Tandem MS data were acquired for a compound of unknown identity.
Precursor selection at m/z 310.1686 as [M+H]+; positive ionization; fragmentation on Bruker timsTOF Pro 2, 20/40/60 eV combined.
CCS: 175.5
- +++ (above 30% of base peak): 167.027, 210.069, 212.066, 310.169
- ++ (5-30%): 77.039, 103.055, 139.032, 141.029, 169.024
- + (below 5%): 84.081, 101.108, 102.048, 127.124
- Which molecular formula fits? C16H24ClN3O
- Detected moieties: amide; tertiary amine; benzene ring; piperazine; aryl chloride
- Compound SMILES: Cc1cc(Cl)c(C(=O)NCCN2CCN(C)CC2)cc1C
